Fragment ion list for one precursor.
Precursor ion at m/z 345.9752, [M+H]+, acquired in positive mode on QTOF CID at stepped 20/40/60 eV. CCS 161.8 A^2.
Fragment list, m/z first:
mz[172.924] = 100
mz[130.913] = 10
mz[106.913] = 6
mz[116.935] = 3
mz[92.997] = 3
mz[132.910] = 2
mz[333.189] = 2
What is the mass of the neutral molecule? 344.9670. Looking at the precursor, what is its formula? C12H13BrNO4S+. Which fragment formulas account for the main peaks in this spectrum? 172.924 C5H2BrO2+; 116.935 C3H2Br+. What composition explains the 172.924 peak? C5H2BrO2+. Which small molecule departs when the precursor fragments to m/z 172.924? C7H11NO2S. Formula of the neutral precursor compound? C12H12BrNO4S. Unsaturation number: 7. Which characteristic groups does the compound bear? amide, furan, aryl bromide, alkyne. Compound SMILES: C#CCN(C(=O)c1ccoc1Br)C1CCS(=O)(=O)C1.
